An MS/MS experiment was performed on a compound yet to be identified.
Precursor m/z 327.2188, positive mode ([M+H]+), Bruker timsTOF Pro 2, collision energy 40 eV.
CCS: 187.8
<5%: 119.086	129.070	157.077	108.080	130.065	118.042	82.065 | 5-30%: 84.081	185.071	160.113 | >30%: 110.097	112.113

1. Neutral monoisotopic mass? 326.2107
2. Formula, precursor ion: C19H27N4O+
3. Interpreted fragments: 112.113 C7H14N+; 110.097 C7H12N+; 84.081 C5H10N+
4. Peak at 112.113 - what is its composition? C7H14N+
5. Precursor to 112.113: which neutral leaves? C12H13N3O
6. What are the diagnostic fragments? 84.081 = tetrahydropyridinium (piperidine type)
7. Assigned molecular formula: C19H26N4O
8. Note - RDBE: 9
9. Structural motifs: amide, tertiary amine, benzene ring, piperidine, imidazole
10. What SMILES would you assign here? CCN1CCC(N(C)C(=O)c2ccc(Cn3ccnc3)cc2)CC1
